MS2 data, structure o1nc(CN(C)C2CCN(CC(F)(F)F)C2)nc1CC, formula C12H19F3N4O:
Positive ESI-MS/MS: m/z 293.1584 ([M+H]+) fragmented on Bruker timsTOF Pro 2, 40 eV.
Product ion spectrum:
- intense (>30%): 150.0534 [C6H7F3N+]
- moderate (5-30%): 80.0497 [C5H6N+] 110.0218 [C3H3F3N+] 130.0471 152.0690 [C6H9F3N+]
- faint (<5%): 84.0809 [C5H10N+] 167.0798 [C6H10F3N2+]
Collision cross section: 160.2
